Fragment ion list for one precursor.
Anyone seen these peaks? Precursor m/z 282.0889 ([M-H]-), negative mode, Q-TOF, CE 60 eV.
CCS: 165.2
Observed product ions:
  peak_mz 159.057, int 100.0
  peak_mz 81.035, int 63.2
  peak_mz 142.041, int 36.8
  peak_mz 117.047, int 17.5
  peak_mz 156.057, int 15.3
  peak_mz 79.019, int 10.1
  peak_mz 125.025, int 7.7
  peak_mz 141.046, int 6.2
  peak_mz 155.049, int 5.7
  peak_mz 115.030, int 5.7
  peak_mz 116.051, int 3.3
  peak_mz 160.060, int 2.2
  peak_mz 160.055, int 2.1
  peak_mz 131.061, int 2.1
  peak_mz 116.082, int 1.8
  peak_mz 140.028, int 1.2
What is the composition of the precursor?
C15H12N3O3-
Label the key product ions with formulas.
156.057 C9H6N3-; 142.041 C8H4N3-; 117.047 C7H5N2-; 116.051 C8H6N-; 115.030 C7H3N2-; 81.035 C5H5O-; 79.019 C5H3O-
Assign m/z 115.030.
C7H3N2-
State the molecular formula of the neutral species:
C15H13N3O3
Best-matching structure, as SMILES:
Cc1occc1-c1nc(-c2ccccc2NC(C)=O)no1
Annotated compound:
N-{2-[5-(2-methylfuran-3-yl)-1,2,4-oxadiazol-3-yl]phenyl}acetamide
